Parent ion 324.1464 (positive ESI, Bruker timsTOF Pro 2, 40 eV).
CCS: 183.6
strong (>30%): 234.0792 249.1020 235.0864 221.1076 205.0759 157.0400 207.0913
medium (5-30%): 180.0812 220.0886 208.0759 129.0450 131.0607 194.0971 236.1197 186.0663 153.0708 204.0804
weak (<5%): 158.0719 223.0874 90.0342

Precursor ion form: [M+H]+
Candidate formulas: C14H18FN5O3 (-0.8 ppm), C17H17N5O2 (+2.8 ppm), C16H22ClN3O2 (-2.9 ppm), C9H18F5N5O2 (+3.3 ppm), C14H21N5O2S (-7.7 ppm); 34 CHNOPSFCl formulas within 10 ppm
State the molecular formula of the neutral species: C17H17N5O2
Identify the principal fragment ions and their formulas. 208.0759 C14H10NO+, 194.0971 C14H12N+, 180.0812 C13H10N+, 90.0342 C6H4N+
In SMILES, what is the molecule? COC(C(=O)Nc1cccc(-c2nnnn2C)c1)c1ccccc1
Exam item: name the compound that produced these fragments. 2-methoxy-N-[3-(1-methyl-1H-1,2,3,4-tetrazol-5-yl)phenyl]-2-phenylacetamide
